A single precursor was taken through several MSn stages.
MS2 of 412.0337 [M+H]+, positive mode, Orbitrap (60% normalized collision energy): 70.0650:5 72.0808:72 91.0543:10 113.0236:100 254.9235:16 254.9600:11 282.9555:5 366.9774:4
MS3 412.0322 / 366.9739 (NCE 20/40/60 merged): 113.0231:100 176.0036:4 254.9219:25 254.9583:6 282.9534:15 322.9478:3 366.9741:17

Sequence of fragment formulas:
C16H19BrN3O3S+, minus C2H7N gives C14H12BrN2O3S+
Anyone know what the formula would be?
C16H18BrN3O3S
Connectivity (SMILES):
O1C=C(C(=O)N(CCN(C)C)c2nc3ccc(Br)cc3s2)OCC1
